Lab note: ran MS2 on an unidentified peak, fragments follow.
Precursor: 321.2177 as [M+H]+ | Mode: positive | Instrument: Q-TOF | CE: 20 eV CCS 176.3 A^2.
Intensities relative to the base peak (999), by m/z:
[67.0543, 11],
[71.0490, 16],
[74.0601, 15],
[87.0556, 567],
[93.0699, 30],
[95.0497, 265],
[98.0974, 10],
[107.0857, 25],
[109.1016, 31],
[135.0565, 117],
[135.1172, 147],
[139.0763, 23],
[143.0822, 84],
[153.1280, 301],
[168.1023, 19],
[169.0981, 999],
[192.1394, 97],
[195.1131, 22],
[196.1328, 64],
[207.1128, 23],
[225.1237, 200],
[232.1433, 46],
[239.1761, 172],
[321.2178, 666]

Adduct [M+H]+ -> M = 321.2177 - 1.0073 = 320.2104 Da
Accurate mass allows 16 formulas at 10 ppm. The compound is C18H28N2O3 (+1.3 ppm, 6 rings plus double bonds).
Going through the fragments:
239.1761 C13H23N2O2+, loss of C5H6O
225.1237 C11H17N2O3+, loss of C7H12
192.1394 C12H18NO+, loss of C6H11NO2
169.0981 C8H13N2O2+, loss of C10H16O
153.1280 C10H17O+, loss of C8H12N2O2
135.1172 C10H15+, loss of C8H14N2O3
135.0565 C7H7N2O+, loss of C11H22O2
95.0497 C6H7O+, loss of C12H22N2O2
87.0556 C3H7N2O+, loss of C15H22O2
Substructure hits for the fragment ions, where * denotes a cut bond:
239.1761 *CN(C)C(=O)NC1CCOC2(CCCCC2)C1
225.1237 *OCCC(*)NC(=O)N(C)Cc1ccc(C)o1
169.0981 *NC(=O)N(C)Cc1ccc(C)o1
153.1280 *C1CCOC2(CCCCC2)C1
Record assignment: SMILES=Cc1ccc(CN(C)C(=O)NC2CCOC3(CCCCC3)C2)o1; formula=C18H28N2O3
